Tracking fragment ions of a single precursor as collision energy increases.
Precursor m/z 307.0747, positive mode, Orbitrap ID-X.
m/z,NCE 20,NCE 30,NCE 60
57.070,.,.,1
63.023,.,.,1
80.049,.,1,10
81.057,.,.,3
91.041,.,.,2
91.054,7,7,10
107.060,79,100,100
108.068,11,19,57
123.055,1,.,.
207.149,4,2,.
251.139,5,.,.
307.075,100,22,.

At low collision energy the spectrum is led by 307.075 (C14H15N2O4S+); at high energy, 107.060 (C6H7N2+) takes over.
Adduct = [M+H]+
Formula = C14H14N2O4S
Smiles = Nc1ccc(NS(=O)(=O)c2ccc3c(c2)OCCO3)cc1
